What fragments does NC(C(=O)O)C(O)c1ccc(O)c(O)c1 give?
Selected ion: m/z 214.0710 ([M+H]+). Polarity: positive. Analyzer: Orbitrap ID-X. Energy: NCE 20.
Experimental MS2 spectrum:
Large [>30%]:
152.0707
Medium [5-30%]:
135.0442
Small [<5%]:
150.0552 132.0445
